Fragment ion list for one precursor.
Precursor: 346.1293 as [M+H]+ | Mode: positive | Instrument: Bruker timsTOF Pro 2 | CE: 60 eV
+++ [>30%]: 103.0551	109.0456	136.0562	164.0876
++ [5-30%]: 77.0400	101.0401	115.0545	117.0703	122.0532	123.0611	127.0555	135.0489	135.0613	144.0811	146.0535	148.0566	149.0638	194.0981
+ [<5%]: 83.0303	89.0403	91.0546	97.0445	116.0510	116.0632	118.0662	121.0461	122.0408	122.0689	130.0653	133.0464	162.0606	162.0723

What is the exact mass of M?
345.1213
What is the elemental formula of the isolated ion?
C14H16F4N5O+
Label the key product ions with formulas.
194.0981 C11H13FNO+; 149.0638 C4H7F2N4+; 144.0811 C10H10N+; 136.0562 C8H7FN+; 135.0489 C3H5F2N4+; 127.0555 C7H8FO+; 117.0703 C9H9+; 115.0545 C9H7+
What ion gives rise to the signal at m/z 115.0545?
C9H7+
The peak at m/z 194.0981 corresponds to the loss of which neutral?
C3H3F3N4
Assigned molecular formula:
C14H15F4N5O
What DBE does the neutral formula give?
8
Which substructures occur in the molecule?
tertiary amine; benzene ring; morpholine; trifluoromethyl; aryl fluoride
What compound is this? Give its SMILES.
Fc1ccccc1C1CN(Cc2nnnn2CC(F)(F)F)CCO1
Identity:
2-(2-fluorophenyl)-4-{[1-(2,2,2-trifluoroethyl)-1H-1,2,3,4-tetrazol-5-yl]methyl}morpholine
